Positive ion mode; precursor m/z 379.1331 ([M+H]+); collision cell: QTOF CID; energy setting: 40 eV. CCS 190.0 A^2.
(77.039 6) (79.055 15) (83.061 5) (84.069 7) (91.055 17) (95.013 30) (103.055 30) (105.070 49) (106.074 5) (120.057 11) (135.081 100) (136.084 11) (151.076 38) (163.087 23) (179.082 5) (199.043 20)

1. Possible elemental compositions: C18H22N2O5S (+2.3 ppm), C14H21F2N4O4P (-2.7 ppm), C11H19FN8O4S (+6.4 ppm); 129 CHNOPSFCl formulas within 10 ppm
2. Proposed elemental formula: C18H22N2O5S
3. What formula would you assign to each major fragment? 151.076 C9H11O2+; 135.081 C9H11O+; 105.070 C8H9+
4. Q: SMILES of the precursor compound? CCc1cc(S(=O)(=O)N2CCN(C(=O)c3ccco3)CC2)ccc1OC
